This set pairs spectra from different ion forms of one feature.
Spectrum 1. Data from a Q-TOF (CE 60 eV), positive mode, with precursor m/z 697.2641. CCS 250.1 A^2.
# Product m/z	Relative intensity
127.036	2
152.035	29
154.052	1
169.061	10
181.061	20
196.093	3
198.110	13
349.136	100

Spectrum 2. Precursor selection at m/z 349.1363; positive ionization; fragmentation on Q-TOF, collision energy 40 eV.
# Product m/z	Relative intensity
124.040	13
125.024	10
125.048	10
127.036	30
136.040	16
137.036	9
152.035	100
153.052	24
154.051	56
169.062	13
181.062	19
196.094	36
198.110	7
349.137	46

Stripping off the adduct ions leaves 348.1284 from 697.2641 as [2M+H]+; 348.1290 from 349.1363 as [M+H]+.
Formula: C18H18F2N2O3
Fragments: from the [2M+H]+ precursor, 349.136 C18H19F2N2O3+, 181.061 C8H9N2O3+, 169.061 C7H9N2O3+, 152.035 C7H6NO3+
Smiles: COc1cc(=O)[nH]cc1C(=O)N1CCCC1Cc1cc(F)ccc1F
